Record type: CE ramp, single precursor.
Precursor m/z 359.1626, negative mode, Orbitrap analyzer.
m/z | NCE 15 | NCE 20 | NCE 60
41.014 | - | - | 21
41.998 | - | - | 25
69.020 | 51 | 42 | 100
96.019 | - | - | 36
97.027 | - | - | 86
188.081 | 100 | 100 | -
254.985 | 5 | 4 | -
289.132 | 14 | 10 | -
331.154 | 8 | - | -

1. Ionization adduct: [M-H]-
2. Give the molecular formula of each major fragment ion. 41.998 CNO-
3. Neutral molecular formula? C20H20N6O
4. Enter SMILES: O=C(NCCc1c[nH]c2ccccc12)C(Cn1cnnn1)c1ccccc1
